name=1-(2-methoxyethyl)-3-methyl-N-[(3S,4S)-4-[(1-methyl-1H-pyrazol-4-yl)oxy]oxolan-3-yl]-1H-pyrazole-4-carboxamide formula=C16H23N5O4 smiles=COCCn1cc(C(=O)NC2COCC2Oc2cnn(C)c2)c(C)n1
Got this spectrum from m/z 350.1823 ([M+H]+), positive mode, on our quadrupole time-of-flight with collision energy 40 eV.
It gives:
Product m/z, I(rel), assignment
109.040, 43, C5H5N2O+
123.056, 3, C6H7N2O+
167.082, 100, C8H11N2O2+
236.140, 5, C12H18N3O2+
